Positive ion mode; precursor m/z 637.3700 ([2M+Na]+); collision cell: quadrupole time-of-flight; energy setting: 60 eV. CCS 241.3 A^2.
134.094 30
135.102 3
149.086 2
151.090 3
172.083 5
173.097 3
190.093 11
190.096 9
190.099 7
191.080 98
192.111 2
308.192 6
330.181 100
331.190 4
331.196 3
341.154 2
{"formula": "C16H25N3O3", "smiles": "Cc1nn(C)cc1CCC(=O)NC1(C(=O)O)CCC(C)CC1"}
